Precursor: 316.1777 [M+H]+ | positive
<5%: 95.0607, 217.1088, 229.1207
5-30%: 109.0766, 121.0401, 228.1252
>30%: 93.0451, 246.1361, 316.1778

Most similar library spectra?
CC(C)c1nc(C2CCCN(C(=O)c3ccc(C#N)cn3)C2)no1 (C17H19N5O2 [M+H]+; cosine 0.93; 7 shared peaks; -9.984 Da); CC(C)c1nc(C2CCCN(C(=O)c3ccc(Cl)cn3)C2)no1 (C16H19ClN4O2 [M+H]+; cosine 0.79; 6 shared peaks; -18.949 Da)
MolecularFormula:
C16H21N5O2
Which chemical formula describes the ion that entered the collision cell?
C16H22N5O2+
Fragmentation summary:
246.1361 C12H16N5O+; 228.1252 C12H14N5+; 121.0401 C6H5N2O+; 109.0766 C6H9N2+; 93.0451 C5H5N2+
Putative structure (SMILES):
Cc1cnc(C(=O)N2CCCC(c3noc(C(C)C)n3)C2)cn1
What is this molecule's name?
2-methyl-5-{3-[5-(propan-2-yl)-1,2,4-oxadiazol-3-yl]piperidine-1-carbonyl}pyrazine
Instrument:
Bruker timsTOF Pro 2
Which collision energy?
20/40/60 eV combined
CCS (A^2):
174.6
